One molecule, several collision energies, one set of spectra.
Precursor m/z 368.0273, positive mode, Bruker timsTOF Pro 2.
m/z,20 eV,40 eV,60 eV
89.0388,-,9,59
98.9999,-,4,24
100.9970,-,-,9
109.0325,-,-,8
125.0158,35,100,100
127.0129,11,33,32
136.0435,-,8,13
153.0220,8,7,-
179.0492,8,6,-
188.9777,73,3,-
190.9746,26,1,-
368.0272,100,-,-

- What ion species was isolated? [M+H]+
- Fragment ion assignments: 188.9777 C7H6ClO2S+, 89.0388 C7H5+
- Formula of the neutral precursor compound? C15H11ClFN3O3S
- Compound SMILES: Cc1ccc(S(=O)(=O)Nc2nnc(-c3ccc(F)cc3)o2)cc1Cl
